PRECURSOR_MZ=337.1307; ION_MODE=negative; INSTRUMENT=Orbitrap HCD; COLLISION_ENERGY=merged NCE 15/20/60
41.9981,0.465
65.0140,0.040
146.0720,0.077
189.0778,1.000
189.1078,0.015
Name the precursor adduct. [M-H]-
What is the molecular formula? C18H18N4O3
Fingerprint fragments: 41.9981 = cyanate
Which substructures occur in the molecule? carboxylic acid; amide; benzene ring; pyrazole; pyrimidine
Write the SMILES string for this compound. Cc1cc(C)n2ncc(C(=O)NCC(C(=O)O)c3ccccc3)c2n1
Which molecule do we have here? 3-({5,7-dimethylpyrazolo[1,5-a]pyrimidin-3-yl}formamido)-2-phenylpropanoic acid
